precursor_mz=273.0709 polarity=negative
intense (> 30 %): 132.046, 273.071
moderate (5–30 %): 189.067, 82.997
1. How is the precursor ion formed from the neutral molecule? [M-H]-
2. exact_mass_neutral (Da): 274.0776
3. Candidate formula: C14H14N2O2S
4. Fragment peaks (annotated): 189.067 C10H9N2O2-; 132.046 C8H6NO-; 82.997 C4H3S-
5. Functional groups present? amide, benzene ring, thiophene
6. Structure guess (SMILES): CNC(=O)Cc1ccc(NC(=O)c2cccs2)cc1
7. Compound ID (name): N-{4-[(methylcarbamoyl)methyl]phenyl}thiophene-2-carboxamide
8. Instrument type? Bruker timsTOF Pro 2
9. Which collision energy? 20 eV
10. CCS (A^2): 169.1
